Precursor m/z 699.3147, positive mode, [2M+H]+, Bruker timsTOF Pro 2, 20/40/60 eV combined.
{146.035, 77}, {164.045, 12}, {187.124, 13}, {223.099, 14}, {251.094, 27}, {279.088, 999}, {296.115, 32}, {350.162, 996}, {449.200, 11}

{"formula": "C19H19N5O2", "smiles": "Cc1ccc(C(=O)NCC2CC2)cc1NC(=O)c1cn2cccnc2n1"}
